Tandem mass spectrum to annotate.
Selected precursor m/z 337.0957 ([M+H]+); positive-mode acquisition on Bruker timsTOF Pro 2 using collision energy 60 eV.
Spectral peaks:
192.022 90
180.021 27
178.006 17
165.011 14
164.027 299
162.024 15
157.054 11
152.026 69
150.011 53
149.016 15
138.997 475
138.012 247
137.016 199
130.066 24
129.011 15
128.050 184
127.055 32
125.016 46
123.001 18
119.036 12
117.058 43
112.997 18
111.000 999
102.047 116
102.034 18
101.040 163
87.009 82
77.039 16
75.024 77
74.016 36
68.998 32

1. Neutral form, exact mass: 336.0877
2. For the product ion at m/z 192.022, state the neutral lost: C6H11NO3
3. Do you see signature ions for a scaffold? 125.016 = chlorobenzyl
4. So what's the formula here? C16H17ClN2O4
5. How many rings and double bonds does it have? 9
6. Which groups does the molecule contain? carboxylic acid; amide; benzene ring; aryl chloride
7. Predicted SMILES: CC(C)C(C(=O)O)C(=O)NCc1cc(-c2ccc(Cl)cc2)no1
8. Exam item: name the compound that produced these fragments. 2-({[3-(4-chlorophenyl)-1,2-oxazol-5-yl]methyl}carbamoyl)-3-methylbutanoic acid
